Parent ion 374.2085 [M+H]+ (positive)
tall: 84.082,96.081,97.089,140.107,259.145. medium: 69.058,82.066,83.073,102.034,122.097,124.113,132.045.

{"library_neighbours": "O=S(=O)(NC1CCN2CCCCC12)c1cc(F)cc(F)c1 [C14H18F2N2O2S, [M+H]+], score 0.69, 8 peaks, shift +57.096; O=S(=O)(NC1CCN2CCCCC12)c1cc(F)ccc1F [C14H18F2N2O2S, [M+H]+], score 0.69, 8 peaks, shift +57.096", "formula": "C20H27N3O4", "smiles": "N#Cc1ccc(OCC(O)CN2CCCCC2C(=O)N2CCOCC2)cc1", "instrument": "Bruker timsTOF Pro 2", "collision_energy": "60 eV", "ccs": "197.9"}
